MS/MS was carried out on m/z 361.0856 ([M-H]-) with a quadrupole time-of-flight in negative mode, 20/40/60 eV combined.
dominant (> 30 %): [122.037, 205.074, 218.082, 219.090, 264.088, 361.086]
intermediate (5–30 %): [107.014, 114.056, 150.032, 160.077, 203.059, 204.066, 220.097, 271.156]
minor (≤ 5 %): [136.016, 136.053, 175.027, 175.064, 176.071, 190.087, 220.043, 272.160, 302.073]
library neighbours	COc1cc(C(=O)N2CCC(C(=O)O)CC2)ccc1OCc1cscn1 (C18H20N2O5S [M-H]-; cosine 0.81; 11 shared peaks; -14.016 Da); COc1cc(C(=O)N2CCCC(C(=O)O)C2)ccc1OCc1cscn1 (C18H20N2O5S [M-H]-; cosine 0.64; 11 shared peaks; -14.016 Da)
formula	C17H18N2O5S
smiles	COc1cc(C(=O)N2CCCC2C(=O)O)ccc1OCc1cscn1
name	1-{3-methoxy-4-[(1,3-thiazol-4-yl)methoxy]benzoyl}pyrrolidine-2-carboxylic acid
